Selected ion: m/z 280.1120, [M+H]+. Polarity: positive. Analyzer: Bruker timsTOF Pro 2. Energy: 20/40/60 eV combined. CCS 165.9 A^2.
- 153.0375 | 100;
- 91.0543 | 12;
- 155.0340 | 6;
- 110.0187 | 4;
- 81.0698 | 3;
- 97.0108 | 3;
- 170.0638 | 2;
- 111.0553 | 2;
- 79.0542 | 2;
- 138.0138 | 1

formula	C13H17N3O2S
groups	amide, thiophene
smiles	CCc1cc(C(=O)NCCc2nc(C)no2)sc1C
